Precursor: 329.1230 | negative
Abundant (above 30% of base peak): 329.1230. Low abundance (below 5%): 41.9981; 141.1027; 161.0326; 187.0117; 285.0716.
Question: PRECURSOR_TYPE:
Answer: [M-H]-
Question: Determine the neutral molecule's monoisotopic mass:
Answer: 330.1304
Question: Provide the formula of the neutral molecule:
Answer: C14H17F3N4O2
Question: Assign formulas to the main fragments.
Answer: 141.1027 C7H13N2O-, 41.9981 CNO-
Question: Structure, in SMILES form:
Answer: CC(C)C1C(=O)NCCN1C(=O)Nc1ccc(C(F)(F)F)nc1
Question: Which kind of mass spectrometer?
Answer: Orbitrap ID-X
Question: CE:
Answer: NCE 20%
